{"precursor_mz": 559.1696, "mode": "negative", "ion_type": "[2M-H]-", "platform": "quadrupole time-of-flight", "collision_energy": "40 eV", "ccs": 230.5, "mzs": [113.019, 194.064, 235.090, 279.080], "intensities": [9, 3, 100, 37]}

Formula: C13H16N2O3S
Smiles: O=C(O)c1csc(CNC(=O)C2CC3CCC2C3)n1
Name: 2-[({bicyclo[2.2.1]heptan-2-yl}formamido)methyl]-1,3-thiazole-4-carboxylic acid
